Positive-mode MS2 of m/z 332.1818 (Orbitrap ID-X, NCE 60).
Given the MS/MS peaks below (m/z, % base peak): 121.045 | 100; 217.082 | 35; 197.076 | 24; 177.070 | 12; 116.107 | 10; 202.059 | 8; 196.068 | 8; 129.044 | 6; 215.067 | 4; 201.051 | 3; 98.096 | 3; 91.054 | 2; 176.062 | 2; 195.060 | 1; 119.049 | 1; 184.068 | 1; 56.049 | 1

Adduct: [M+H]+
Formula: C20H23F2NO
Smiles: CC(OCCN1CCCC1)(c1ccc(F)cc1)c1ccc(F)cc1
